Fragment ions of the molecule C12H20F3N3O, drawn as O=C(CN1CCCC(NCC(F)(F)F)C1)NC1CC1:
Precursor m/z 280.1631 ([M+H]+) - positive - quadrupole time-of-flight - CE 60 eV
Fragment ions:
(68.050; 92) C4H6N+
(70.066; 44) C4H8N+
(77.039; 32)
(79.055; 38) C6H7+
(80.050; 128) C5H6N+
(81.058; 99) C5H7N+
(82.065; 80) C5H8N+
(84.081; 287) C5H10N+
(92.031; 32) C3H4F2N+
(94.066; 93) C6H8N+
(96.081; 999) C6H10N+
(98.097; 30) C6H12N+
(110.022; 59) C3H3F3N+
(112.037; 42) C3H5F3N+
(112.076; 44) C6H10NO+
(121.076; 43) C7H9N2+
